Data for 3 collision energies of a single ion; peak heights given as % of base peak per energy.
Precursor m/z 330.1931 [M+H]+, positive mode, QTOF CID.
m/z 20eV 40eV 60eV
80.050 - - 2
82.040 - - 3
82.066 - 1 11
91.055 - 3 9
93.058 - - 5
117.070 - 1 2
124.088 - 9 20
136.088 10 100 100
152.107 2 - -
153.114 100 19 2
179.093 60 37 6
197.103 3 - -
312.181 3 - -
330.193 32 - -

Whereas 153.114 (C7H13N4+) is the most intense fragment under gentle conditions, 136.088 (C7H10N3+) prevails under harsh ones.
Molecular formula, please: C17H23N5O2. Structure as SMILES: O=C(NCc1nnc2n1CCCC2)NC(CO)Cc1ccccc1.
